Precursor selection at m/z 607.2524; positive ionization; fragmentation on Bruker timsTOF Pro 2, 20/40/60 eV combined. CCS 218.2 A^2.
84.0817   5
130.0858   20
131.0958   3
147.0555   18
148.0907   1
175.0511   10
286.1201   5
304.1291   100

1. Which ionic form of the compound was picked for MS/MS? [2M+H]+
2. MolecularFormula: C15H17N3O4
3. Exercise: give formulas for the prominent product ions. 304.1291 C15H18N3O4+; 175.0511 C9H7N2O2+; 147.0555 C8H7N2O+; 130.0858 C6H12NO2+; 84.0817 C5H10N+
4. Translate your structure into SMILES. O=C(O)C1CCCN(C(=O)Cn2c(=O)[nH]c3ccccc32)C1
